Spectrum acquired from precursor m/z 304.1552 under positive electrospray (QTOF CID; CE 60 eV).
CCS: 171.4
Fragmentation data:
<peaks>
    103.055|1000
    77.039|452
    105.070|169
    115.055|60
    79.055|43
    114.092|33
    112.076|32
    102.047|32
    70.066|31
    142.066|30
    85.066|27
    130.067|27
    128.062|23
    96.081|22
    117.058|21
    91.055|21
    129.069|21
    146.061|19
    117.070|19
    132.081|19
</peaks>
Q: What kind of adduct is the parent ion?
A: [M+H]+
Q: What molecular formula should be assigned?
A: C17H21NO4
Q: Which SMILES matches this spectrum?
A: O=C(O)CCN(CC1CCCO1)C(=O)C1Cc2ccccc21
